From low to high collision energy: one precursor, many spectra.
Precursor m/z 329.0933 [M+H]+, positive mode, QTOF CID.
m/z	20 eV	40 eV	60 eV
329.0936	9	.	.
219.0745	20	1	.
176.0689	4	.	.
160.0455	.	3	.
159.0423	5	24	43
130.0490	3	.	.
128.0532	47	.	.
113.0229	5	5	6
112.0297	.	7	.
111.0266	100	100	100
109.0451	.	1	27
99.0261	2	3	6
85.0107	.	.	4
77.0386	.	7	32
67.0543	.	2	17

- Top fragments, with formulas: 219.0745 C9H10F3N2O+, 159.0423 C8H6F3+, 128.0532 C6H10NS+, 111.0266 C6H7S+, 109.0451 C7H6F+, 77.0386 C6H5+
- Formula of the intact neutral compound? C15H15F3N2OS
- Structure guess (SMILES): O=C(NCCc1cccs1)NCc1ccc(C(F)(F)F)cc1
- Name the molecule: 3-[2-(thiophen-2-yl)ethyl]-1-{[4-(trifluoromethyl)phenyl]methyl}urea
